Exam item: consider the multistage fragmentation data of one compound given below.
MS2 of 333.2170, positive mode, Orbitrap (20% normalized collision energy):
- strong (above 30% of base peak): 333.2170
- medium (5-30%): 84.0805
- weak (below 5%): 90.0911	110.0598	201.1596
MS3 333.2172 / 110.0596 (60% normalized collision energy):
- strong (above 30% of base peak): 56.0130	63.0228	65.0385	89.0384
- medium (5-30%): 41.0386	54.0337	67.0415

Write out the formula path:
C19H29N2O3+, minus C13H21NO2 gives C6H8NO+
What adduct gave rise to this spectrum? [M+H]+
Which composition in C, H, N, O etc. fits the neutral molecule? C19H28N2O3
2D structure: C1c2ccccc2CC1(O)C(=O)N1CCC(N(C)CCCO)CC1
